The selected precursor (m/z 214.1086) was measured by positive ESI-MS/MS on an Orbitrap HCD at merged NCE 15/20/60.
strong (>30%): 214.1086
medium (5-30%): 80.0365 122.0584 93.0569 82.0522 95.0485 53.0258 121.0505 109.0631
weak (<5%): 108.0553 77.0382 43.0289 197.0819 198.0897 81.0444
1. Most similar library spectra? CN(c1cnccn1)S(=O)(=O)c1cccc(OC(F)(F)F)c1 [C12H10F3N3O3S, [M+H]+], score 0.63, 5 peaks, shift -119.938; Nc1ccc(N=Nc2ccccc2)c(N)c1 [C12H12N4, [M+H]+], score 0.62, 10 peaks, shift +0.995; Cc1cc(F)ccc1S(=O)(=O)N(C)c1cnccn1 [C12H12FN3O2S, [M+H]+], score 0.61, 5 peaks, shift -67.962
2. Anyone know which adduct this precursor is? [M+H]+
3. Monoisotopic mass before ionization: 213.1014
4. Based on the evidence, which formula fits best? C11H11N5
5. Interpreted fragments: 122.0584 C5H6N4+, 121.0505 C5H5N4+, 109.0631 C5H7N3+, 108.0553 C5H6N3+
6. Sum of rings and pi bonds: 9
7. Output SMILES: Nc1ccc(N=Nc2ccccc2)c(N)n1
8. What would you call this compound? phenazopyridine
